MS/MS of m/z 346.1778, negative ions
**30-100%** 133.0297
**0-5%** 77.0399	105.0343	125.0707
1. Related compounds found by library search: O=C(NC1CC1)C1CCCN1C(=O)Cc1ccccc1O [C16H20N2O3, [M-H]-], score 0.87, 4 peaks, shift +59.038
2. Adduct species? [M-H]-
3. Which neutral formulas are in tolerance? C13H28F3N3O2S (-1.0 ppm), C18H25N3O4 (+1.6 ppm), C16H30FN3S2 (-4.2 ppm), C19H26FN3S (+5.6 ppm); 36 CHNOPSFCl formulas within 10 ppm
4. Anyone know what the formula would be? C18H25N3O4
5. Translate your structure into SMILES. O=C(Cc1ccccc1O)N1CCN(C(=O)CN2CCOCC2)CC1
6. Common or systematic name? 2-(2-hydroxyphenyl)-1-{4-[2-(morpholin-4-yl)acetyl]piperazin-1-yl}ethan-1-one
7. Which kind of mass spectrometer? Bruker timsTOF Pro 2
8. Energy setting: 40 eV
9. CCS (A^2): 183.1
